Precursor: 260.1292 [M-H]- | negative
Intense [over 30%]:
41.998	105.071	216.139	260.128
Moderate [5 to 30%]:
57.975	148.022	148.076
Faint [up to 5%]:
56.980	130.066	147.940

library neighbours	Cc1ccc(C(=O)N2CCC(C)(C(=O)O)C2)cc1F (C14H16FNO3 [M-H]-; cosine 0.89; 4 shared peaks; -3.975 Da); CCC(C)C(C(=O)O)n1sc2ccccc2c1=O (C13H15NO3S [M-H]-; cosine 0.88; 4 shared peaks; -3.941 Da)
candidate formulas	C15H19NO3 (-0.1 ppm), C13H21F2NS (+0.8 ppm), C8H19N7OS (-2.7 ppm), C9H20N5O2P (+3.9 ppm), C12H20FNO4 (-4.4 ppm); 7 CHNOPSFCl formulas within 5 ppm
formula	C15H19NO3
fragments	216.139 C14H18NO-; 105.071 C8H9-; 41.998 CNO-
smiles	Cc1cccc(C)c1C(=O)N1CCCC(C(=O)O)C1
instrument	Orbitrap ID-X, MSn scans merged into one pseudo-MS2
collision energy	NCE 20/30/40/60 merged
